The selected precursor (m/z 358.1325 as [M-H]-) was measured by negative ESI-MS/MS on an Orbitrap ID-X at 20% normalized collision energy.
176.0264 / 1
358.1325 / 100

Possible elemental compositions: C19H22ClN3O2 (-0.8 ppm), C16H25NO6S (-1.3 ppm), C10H26N5O5PS (+1.5 ppm), C14H19F2N5O4 (-2.0 ppm), C12H22ClN9S (-2.7 ppm); 31 CHNOPSFCl formulas within 5 ppm. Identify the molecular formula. C19H22ClN3O2. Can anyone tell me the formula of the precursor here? C19H21ClN3O2-. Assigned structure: CC(=O)NC1CCC(NC(=O)c2cc(-c3ccc(Cl)cc3)c[nH]2)CC1.
